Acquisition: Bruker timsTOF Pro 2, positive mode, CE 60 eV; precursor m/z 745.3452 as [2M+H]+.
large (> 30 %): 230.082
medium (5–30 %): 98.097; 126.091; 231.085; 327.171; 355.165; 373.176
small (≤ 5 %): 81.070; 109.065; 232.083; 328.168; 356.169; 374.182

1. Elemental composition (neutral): C20H24N2O5
2. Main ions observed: 373.176 C20H25N2O5+, 355.165 C20H23N2O4+, 327.171 C19H23N2O3+, 230.082 C13H12NO3+, 126.091 C7H12NO+, 98.097 C6H12N+
3. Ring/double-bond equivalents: 10
4. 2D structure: CCCCN1C(=O)c2ccc(C(=O)N3CC(C(=O)O)CCC3C)cc2C1=O
